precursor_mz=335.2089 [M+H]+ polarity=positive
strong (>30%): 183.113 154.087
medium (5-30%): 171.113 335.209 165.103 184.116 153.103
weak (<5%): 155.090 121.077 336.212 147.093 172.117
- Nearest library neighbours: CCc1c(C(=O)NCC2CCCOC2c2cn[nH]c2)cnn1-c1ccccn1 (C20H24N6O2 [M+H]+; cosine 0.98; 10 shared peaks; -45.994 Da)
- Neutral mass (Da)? 334.2005
- Anyone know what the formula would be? C17H26N4O3
- What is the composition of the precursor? C17H27N4O3+
- Identify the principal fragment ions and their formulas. 183.113 C9H15N2O2+; 171.113 C8H15N2O2+; 165.103 C9H13N2O+; 154.087 C8H12NO2+; 153.103 C8H13N2O+
- Contained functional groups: alcohol, urea, pyrrolidine, pyrazole
- What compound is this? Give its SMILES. C1CC2CCN(C(=O)NCC3CCCOC3c3cn[nH]c3)C2C1O
- MS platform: Bruker timsTOF Pro 2
- CE: 20 eV
- CCS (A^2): 179.5
